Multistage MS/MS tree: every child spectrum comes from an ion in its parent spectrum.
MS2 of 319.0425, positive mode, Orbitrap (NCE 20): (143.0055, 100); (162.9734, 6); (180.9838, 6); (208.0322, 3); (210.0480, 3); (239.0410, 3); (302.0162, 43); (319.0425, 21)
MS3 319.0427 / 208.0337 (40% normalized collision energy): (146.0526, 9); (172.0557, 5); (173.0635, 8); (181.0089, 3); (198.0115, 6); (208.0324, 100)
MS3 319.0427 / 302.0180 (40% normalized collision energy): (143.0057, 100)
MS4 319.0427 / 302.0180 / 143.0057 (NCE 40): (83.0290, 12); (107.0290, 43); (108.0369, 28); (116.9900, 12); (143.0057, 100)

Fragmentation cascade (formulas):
C11H13ClFN4O2S+, minus H3N gives C11H10ClFN3O2S+, minus C4H5N3O2S gives C7H5ClF+
- Determine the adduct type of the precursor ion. [M+H]+
- What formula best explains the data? C11H12ClFN4O2S
- Identify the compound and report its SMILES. NS(=O)(=O)CCc1cn(Cc2ccc(F)c(Cl)c2)nn1
